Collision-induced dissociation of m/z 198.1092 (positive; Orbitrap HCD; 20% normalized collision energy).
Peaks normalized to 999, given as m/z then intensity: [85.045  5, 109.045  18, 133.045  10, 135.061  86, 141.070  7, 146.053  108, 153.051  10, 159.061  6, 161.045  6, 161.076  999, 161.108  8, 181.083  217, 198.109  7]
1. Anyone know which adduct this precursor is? [M+H]+
2. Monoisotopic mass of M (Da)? 197.1016
3. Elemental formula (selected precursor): C11H14F2N+
4. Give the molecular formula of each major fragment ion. 181.083 C11H11F2+, 161.076 C11H10F+, 146.053 C10H7F+
5. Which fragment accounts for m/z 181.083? C11H11F2+
6. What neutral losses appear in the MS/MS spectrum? H3N (ammonia) to 181.083
7. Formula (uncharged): C11H13F2N
8. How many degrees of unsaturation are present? 5
9. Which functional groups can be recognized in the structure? primary amine, benzene ring, aryl fluoride
10. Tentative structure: NCC(=CF)CCc1ccc(F)cc1
11. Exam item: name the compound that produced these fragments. Mofegiline
